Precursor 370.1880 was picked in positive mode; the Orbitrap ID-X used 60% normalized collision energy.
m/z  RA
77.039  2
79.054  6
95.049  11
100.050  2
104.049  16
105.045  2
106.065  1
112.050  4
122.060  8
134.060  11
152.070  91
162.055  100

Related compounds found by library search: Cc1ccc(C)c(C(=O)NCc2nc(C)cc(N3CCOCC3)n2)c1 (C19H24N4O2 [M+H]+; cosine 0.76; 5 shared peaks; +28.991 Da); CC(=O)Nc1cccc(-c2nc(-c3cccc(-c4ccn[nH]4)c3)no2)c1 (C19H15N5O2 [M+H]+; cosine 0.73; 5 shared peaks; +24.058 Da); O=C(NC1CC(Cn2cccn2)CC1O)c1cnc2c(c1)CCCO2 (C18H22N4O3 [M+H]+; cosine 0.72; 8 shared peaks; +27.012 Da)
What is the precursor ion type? [M+H]+
Candidate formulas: C12H29ClN7O2P (-0.4 ppm), C18H31Cl2F2N (+1.5 ppm), C19H23N5O3 (+1.7 ppm), C13H24N9O2P (+4.5 ppm); 25 CHNOPSFCl formulas within 5 ppm
Determine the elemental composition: C19H23N5O3
Which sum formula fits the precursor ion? C19H24N5O3+
Key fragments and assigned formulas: 162.055 C9H8NO2+; 134.060 C8H8NO+; 122.060 C7H8NO+; 112.050 C4H6N3O+; 104.049 C7H6N+; 79.054 C6H7+
Which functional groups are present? amide; pyridine; pyrrolidine
Resolved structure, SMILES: c12cc(C(=O)N3CCC(C4CC4)C3c3n[nH]c(=O)n3C)cnc1COCC2
